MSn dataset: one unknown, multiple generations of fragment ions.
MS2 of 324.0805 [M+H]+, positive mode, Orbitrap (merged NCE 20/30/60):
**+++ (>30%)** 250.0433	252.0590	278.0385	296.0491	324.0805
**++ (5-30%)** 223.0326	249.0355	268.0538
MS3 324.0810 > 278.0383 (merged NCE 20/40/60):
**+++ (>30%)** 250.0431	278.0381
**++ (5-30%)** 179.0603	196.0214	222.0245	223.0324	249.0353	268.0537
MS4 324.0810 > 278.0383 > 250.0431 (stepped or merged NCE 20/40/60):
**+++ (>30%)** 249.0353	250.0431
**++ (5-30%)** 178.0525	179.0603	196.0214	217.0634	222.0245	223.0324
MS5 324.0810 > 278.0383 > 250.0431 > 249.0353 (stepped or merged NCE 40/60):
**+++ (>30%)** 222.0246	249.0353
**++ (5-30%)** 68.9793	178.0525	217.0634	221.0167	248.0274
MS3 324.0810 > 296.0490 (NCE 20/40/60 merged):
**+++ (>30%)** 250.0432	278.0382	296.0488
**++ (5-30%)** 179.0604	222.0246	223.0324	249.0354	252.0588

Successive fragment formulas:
C17H14N3O2S+ -(C2H6O)-> C15H8N3OS+ -(CO)-> C14H8N3S+ -(H)-> C14H7N3S+
C17H14N3O2S+ -(C2H4)-> C15H10N3O2S+
Molecular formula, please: C17H13N3O2S
Structure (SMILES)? CCOC(=O)c1sc2nccc3c2c1N=CN3c1ccccc1
